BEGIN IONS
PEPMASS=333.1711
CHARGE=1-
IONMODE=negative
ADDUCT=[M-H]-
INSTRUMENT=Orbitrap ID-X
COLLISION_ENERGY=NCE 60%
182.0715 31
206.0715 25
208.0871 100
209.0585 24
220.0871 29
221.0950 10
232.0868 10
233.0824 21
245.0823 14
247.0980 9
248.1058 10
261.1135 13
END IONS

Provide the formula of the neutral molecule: C20H22N4O
Key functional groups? aniline nitrogen, nitrile, benzene ring, pyridine, imidazole
Report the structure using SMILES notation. CCc1c(C)c(C#N)c2nc3ccccc3n2c1NCC1CCCO1
